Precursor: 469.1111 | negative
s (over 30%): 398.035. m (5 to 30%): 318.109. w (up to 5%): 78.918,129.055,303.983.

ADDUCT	[M-H]-
NEUTRAL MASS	470.1178
FORMULA	C20H23BrN8O
FRAGMENTS	398.035 C16H13BrN7O-, 318.109 C16H12N7O-, 78.918 Br-
SMILES	O=C(Nc1cccc(Nc2ncc(Br)c(NCCc3cnc[nH]3)n2)c1)N1CCCC1
INSTRUMENT	Orbitrap ID-X
COLLISION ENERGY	NCE 20
